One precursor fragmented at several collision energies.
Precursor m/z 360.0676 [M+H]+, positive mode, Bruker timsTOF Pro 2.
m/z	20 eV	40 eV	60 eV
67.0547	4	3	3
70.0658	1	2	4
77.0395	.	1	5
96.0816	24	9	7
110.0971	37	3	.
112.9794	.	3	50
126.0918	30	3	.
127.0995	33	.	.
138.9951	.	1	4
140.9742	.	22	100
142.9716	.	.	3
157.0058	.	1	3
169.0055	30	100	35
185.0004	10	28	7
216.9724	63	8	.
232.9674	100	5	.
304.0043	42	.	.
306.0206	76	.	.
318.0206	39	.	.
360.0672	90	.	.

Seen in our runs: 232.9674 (C8H6ClO4S+) tops the low-energy scan, 140.9742 (C6H2ClO2+) tops the high-energy scan.
formula: C15H18ClNO5S
smiles: O=S(=O)(c1cc2c(cc1Cl)OCCO2)N1CCOC(C2CC2)C1
